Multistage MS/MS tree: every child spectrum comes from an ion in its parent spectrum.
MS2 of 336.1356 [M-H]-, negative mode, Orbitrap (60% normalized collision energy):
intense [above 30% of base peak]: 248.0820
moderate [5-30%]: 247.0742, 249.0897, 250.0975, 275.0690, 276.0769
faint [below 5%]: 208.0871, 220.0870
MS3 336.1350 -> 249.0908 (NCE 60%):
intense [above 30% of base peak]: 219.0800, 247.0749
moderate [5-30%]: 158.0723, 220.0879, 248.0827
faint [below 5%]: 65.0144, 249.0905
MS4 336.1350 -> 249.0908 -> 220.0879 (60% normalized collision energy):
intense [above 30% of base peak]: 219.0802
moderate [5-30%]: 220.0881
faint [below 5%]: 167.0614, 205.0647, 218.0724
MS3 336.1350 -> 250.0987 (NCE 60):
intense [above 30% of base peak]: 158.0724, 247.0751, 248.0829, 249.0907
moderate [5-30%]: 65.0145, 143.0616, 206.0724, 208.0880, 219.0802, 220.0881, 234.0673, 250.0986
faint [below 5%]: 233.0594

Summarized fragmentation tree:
C19H18N3O3- -(C4H7O2)-> C15H11N3O- -(CHO)-> C14H10N3-
C19H18N3O3- -(C4H6O2)-> C15H12N3O-
Anyone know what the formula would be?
C19H19N3O3
Can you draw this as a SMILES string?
Cc1ccc2c(Nc3ccc(O)cc3)c(C(=O)OC(C)C)cnc2n1
Which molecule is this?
PROPAN-2-YL 4-[(4-HYDROXYPHENYL)AMINO]-7-METHYL-1,8-NAPHTHYRIDINE-3-CARBOXYLATE
